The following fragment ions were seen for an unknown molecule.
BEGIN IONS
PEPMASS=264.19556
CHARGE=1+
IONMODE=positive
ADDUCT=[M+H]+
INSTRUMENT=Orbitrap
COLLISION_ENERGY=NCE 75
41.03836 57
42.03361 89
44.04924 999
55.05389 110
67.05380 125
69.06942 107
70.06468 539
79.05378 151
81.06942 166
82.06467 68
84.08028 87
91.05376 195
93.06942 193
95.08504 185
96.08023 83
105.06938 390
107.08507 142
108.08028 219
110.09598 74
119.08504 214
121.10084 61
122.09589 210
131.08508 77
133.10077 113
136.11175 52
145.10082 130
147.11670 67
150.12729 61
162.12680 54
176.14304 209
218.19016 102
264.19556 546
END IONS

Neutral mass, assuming [M+H]+: 264.19556 - 1.0073 = 263.1883 Da.
4 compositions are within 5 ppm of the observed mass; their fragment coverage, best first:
C16H25NO2 -0.9 ppm, 100%
C9H22FN7O +4.9 ppm, 64%
C9H25N7S -3.5 ppm, 50%
C11H26ClN5 +2.3 ppm, 37%
For C16H25NO2, m/z 218.19016 corresponds to C15H24N+; C9H22FN7O offers no such fragment.
The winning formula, C16H25NO2, shows a -0.9 ppm deviation and RDBE 5.
Which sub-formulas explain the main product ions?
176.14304 C12H18N+, loss of C4H8O2
122.09589 C8H12N+, loss of C8H14O2
119.08504 C9H11+, loss of C7H15NO2
108.08028 C7H10N+, loss of C9H16O2
105.06938 C8H9+, loss of C8H17NO2
93.06942 C7H9+, loss of C9H17NO2
91.05376 C7H7+, loss of C9H19NO2
70.06468 C4H8N+, loss of C12H18O2; pyrrolinium (proline/pyrrolidine immonium)
44.04924 C2H6N+, loss of C14H20O2
Any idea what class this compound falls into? Indoles and derivatives
Answer: Dendrobine; C16H25NO2; CC(C)C1C2OC(=O)C1C1CCC3CN(C)C2C31C
